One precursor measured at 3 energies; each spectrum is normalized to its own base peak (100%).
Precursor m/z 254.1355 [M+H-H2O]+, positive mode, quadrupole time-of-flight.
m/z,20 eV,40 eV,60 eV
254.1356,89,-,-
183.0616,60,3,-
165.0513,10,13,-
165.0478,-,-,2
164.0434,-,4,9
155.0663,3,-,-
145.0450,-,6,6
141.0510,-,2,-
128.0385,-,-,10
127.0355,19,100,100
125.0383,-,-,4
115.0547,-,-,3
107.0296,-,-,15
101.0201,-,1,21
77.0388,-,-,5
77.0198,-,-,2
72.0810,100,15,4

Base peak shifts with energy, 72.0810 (C4H10N+) first, then 127.0355 (C7H5F2+) at the top of the ramp.
Determine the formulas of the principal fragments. 183.0616 C10H9F2O+, 165.0513 C10H7F2+, 127.0355 C7H5F2+, 107.0296 C7H4F+, 72.0810 C4H10N+
Which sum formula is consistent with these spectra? C14H19F2NO2
Can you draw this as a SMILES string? CC(C)(O)CNC(=O)CCCc1ccc(F)c(F)c1
Identity: 4-(3,4-difluorophenyl)-N-(2-hydroxy-2-methylpropyl)butanamide
